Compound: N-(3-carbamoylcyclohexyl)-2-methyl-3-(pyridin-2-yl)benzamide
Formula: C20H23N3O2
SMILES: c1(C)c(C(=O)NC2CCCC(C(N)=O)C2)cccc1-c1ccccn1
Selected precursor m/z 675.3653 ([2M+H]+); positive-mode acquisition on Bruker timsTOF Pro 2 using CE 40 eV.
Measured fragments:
- major [above 30% of base peak]: 196.076; 338.188
- moderate [5-30%]: 321.159
CCS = 266.3
